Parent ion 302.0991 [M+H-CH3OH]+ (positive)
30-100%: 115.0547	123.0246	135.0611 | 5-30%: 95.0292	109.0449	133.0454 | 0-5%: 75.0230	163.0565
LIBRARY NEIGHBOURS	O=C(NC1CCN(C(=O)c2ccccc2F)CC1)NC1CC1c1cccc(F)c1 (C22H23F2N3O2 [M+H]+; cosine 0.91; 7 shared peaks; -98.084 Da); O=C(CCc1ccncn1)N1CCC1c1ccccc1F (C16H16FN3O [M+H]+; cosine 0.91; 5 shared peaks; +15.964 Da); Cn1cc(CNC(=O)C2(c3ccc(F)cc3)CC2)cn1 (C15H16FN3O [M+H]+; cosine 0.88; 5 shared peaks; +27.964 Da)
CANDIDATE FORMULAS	C10H19ClF3N5O2 (+0.3 ppm), C18H17F2NO3 (+1.2 ppm), C8H18F3N7O2S (-4.3 ppm), C15H24ClNO3S (+4.5 ppm), C12H26Cl2FN3S (-8.4 ppm); 63 CHNOPSFCl formulas within 10 ppm
FORMULA	C18H17F2NO3
FRAGMENTS	123.0246 C7H4FO+; 115.0547 C9H7+; 109.0449 C7H6F+; 95.0292 C6H4F+
DIAGNOSTIC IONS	109.0449 = fluorobenzyl
SMILES	COC(=O)C(CNC(=O)c1ccc(F)cc1)Cc1ccc(F)cc1
NAME	methyl 3-[(4-fluorophenyl)formamido]-2-[(4-fluorophenyl)methyl]propanoate
INSTRUMENT	Bruker timsTOF Pro 2
COLLISION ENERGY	40 eV
CCS	162.8
